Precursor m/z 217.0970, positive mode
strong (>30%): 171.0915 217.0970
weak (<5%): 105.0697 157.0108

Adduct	[M+H]+
Neutral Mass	216.0899
Candidate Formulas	C12H12N2O2 (-0.7 ppm), C9H16ClF3 (+2.1 ppm), C7H13ClN6 (+3.2 ppm)
Formula	C12H12N2O2
Fragments	171.0915 C11H11N2+
Groups	carboxylic acid, benzene ring, pyrazole
Smiles	Cc1nn(CC(=O)O)cc1-c1ccccc1
Instrument	Orbitrap ID-X
Collision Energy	NCE 20%
